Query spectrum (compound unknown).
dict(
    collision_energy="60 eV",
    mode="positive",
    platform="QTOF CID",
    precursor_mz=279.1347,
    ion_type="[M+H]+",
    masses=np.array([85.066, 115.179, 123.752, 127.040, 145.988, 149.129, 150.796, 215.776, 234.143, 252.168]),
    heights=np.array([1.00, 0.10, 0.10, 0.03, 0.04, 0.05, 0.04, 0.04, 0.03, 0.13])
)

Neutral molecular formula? C14H18N2O4. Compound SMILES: O=C(NCc1ccc(C(=O)O)cc1)NC1CCCOC1.
